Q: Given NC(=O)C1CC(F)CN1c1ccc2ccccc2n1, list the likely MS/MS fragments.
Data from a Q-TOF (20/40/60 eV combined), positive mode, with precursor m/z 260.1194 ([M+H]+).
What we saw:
BIG PEAKS, 30-100%: 128.050 [C9H6N+] 195.092 [C13H11N2+] 215.098 [C13H12FN2+] | MID-SIZE PEAKS, 5-30%: 101.039 167.073 [C12H9N+] 168.081 [C12H10N+] 243.093 [C14H12FN2O+] 260.120 [C14H15FN3O+] | SMALL PEAKS, 0-5%: 77.039
